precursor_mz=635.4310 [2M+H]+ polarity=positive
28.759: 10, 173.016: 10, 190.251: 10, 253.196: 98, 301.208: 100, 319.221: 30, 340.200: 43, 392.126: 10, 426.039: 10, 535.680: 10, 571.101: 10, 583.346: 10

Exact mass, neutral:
317.2103
Formula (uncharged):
C18H27N3O2
Instrument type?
Bruker timsTOF Pro 2
Which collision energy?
60 eV
Collision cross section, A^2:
259.6
